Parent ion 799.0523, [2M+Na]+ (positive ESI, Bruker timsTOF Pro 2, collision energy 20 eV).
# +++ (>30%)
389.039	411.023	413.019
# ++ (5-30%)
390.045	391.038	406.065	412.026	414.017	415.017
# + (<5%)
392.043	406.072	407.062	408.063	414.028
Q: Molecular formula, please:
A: C15H17ClN2O4S2
